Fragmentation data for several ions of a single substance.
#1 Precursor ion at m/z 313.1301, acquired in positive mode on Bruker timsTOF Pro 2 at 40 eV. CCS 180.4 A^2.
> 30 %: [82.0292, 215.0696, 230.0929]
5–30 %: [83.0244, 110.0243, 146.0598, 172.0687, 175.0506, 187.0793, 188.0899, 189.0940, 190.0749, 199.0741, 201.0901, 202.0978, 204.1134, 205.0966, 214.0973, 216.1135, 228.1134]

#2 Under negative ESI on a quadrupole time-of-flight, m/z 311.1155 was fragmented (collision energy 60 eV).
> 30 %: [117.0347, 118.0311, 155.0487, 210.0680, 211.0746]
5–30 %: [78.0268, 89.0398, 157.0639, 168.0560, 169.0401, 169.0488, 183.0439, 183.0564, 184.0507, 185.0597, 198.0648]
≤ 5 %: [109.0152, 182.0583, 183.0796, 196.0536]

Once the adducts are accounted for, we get 312.1228 from 313.1301 as [M+H]+, 312.1228 from 311.1155 as [M-H]-.
FORMULA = C16H16N4O3
FRAGMENTS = from the [M-H]- precursor, 210.0680 C12H8N3O-, 196.0536 C11H6N3O-, 89.0398 C7H5-
SMILES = COc1cccc(-c2cc(NC(=O)c3cc(C)no3)n(C)n2)c1
